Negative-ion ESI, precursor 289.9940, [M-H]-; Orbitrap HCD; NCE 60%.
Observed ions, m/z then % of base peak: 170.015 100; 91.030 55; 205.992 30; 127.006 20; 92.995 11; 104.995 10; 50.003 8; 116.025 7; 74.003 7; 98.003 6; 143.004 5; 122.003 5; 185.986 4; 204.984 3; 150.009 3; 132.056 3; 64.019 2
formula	C10H5ClF3N3O2
smiles	O=C(O)c1cnn(-c2ncccc2Cl)c1C(F)(F)F
